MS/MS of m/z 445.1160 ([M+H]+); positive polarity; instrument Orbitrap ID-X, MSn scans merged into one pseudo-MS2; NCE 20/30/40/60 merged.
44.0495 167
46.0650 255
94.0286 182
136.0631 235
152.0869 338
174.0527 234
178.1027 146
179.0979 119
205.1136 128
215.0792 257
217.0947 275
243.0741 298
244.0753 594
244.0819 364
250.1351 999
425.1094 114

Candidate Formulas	C14H25ClN4O8S (+1.3 ppm), C18H19F3N4O4S (+1.8 ppm), C20H26Cl2F4S (+4.2 ppm), C17H22Cl2F4N4O (-4.4 ppm); 160 CHNOPSFCl formulas within 5 ppm
Formula	C18H19F3N4O4S
Smiles	CN(C)S(=O)(=O)c1c[nH]c(C(=O)N2CCNC(=O)C2c2ccc(C(F)(F)F)cc2)c1
